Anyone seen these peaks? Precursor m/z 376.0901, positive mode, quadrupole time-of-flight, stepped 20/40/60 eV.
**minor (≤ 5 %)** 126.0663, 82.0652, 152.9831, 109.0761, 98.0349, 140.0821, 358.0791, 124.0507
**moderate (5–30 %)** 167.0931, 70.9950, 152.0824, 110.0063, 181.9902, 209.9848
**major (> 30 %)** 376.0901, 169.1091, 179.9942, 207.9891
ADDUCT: [M+H]+
FORMULA: C16H17N5O2S2
GROUPS: amide; piperidine; thiophene; thiazole
SMILES: [nH]1[nH]c(C2CCN(C(=O)Cc3csc(-c4cccs4)n3)CC2)nc1=O
NAME: 5-(1-{2-[2-(thiophen-2-yl)-1,3-thiazol-4-yl]acetyl}piperidin-4-yl)-2,3-dihydro-1H-1,2,4-triazol-3-one
